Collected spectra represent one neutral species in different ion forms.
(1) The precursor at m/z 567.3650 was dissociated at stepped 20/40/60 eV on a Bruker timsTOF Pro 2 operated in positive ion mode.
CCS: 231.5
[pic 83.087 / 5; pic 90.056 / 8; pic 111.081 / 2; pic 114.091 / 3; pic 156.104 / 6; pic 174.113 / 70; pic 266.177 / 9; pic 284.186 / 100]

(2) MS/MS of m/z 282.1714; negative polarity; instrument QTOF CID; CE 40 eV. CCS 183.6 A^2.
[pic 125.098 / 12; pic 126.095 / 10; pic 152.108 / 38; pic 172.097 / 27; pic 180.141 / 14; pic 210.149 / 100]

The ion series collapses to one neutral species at 283.1789 from 567.3650 as [2M+H]+, 283.1787 from 282.1714 as [M-H]-.
Which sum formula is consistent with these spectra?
C15H25NO4
Identify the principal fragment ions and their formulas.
from the [2M+H]+ precursor, 284.186 C15H26NO4+; 266.177 C15H24NO3+; 174.113 C8H16NO3+; 156.104 C8H14NO2+; 90.056 C3H8NO2+
Molecular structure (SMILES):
OC(=O)CCN(C(=O)CC1CCCC1)C1CCOCC1
